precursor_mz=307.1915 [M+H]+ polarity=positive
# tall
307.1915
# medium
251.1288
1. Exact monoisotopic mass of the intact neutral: 306.1844
2. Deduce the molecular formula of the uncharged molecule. C19H22N4
3. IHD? 11
4. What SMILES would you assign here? CCCc1cc(NC(C)CC)n2c(nc3ccccc32)c1C#N
5. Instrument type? Orbitrap ID-X
6. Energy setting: 20% (normalized)
